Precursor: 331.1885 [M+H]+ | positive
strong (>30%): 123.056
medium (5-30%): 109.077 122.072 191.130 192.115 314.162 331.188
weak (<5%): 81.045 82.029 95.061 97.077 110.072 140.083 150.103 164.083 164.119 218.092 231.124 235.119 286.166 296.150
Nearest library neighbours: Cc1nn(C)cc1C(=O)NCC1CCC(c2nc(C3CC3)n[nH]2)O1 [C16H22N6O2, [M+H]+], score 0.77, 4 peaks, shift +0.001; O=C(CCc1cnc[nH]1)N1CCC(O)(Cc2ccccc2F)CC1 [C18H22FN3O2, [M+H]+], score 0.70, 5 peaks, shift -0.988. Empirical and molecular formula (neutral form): C16H22N6O2. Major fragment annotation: 314.162 C16H20N5O2+, 296.150 C16H18N5O+, 192.115 C10H14N3O+, 191.130 C10H15N4+, 123.056 C6H7N2O+, 122.072 C6H8N3+, 109.077 C6H9N2+, 97.077 C5H9N2+. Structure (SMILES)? CCn1nccc1C1NC(=O)CCC1NC(=O)c1cc(C)nn1C. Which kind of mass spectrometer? Bruker timsTOF Pro 2. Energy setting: stepped 20/40/60 eV. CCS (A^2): 185.1.
